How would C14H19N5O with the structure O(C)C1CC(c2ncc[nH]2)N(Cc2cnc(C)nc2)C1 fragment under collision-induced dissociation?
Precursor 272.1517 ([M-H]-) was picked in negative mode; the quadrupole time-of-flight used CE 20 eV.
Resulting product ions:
WEAK (up to 5%): m/z 158.0725 [C9H8N3-]	166.0982 [C8H12N3O-]
MEDIUM (5 to 30%): m/z 93.0460 [C5H5N2-]	119.0617 [C7H7N2-]	132.0576 [C7H6N3-]	160.0880 [C9H10N3-]
STRONG (over 30%): m/z 240.1257 [C13H14N5-]	272.1516 [C14H18N5O-]
